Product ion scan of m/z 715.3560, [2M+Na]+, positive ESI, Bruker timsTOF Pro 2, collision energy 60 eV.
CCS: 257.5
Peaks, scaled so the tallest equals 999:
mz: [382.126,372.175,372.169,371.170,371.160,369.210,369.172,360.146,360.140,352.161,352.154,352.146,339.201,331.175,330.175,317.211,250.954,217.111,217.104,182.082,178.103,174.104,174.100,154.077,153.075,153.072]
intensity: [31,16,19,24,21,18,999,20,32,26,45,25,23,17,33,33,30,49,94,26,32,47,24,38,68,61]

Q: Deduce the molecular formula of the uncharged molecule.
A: C18H26N4OS
Q: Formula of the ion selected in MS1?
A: C36H52N8NaO2S2+
Q: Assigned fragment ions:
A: 369.172 C18H26N4NaOS+
Q: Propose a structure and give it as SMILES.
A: CCc1sc(C(C)NC(=O)N2CCCc3c(cnn3C)C2)cc1C
Q: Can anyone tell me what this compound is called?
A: N-[1-(5-ethyl-4-methylthiophen-2-yl)ethyl]-1-methyl-1H,4H,5H,6H,7H,8H-pyrazolo[4,3-c]azepine-5-carboxamide
